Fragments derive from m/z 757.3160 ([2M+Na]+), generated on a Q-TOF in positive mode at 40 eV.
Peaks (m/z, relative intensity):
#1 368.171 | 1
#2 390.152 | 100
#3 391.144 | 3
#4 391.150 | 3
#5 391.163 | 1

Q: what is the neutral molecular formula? C17H20F3N5O.
